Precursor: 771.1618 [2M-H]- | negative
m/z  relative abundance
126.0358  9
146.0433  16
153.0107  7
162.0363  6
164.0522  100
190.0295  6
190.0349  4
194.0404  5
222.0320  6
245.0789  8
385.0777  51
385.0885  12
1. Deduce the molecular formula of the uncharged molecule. C20H16ClFN2O3
2. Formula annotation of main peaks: 164.0522 C9H7FNO-, 162.0363 C9H5FNO-
3. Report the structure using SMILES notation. CC(NC(=O)C1CC(=O)Nc2cc(F)ccc21)c1cc2cc(Cl)ccc2o1
4. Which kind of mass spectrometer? Bruker timsTOF Pro 2
5. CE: 60 eV
6. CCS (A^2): 263.2
